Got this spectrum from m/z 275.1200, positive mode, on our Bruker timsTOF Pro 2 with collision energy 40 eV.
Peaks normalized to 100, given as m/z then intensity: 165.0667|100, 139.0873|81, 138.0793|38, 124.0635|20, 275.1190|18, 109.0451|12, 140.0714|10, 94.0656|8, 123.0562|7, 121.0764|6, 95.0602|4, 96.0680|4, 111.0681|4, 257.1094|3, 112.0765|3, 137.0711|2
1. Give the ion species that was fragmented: [M+H]+
2. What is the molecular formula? C15H15FN2O2
3. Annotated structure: Cc1cc(=O)n(C)cc1NC(=O)Cc1cccc(F)c1
4. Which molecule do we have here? N-(1,4-dimethyl-6-oxo-1,6-dihydropyridin-3-yl)-2-(3-fluorophenyl)acetamide
